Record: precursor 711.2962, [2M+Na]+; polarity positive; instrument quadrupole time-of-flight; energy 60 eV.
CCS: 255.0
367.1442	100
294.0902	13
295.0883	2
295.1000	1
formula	C19H21FN2O3
smiles	CNC(=O)CC1(O)CCCN(C(=O)c2ccc(F)c3ccccc23)C1
